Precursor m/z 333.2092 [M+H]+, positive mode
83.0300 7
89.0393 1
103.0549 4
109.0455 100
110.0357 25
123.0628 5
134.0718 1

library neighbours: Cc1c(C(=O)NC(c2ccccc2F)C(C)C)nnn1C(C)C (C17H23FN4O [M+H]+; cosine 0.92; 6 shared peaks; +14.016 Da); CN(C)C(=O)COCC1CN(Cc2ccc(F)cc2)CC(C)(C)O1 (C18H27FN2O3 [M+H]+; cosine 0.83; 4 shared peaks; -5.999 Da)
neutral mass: 332.2012
candidate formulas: C10H27ClF2N8 (+1.2 ppm), C18H25FN4O (+2.1 ppm), C21H24N4 (+5.5 ppm), C13H28N6O2S (+7.5 ppm), C15H29FN4OS (-8.1 ppm); 21 CHNOPSFCl formulas within 10 ppm
formula: C18H25FN4O
precursor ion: C18H26FN4O+
fragments: 123.0628 C8H8F+; 110.0357 C4H4N3O+; 109.0455 C7H6F+
name: 5-amino-N-[1-(4-fluorophenyl)-2-methylpropyl]-N-methyl-1-(propan-2-yl)-1H-pyrazole-4-carboxamide
smiles: CC(C)C(c1ccc(F)cc1)N(C)C(=O)c1cnn(C(C)C)c1N
instrument: Bruker timsTOF Pro 2
collision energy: 60 eV
ccs: 185.8
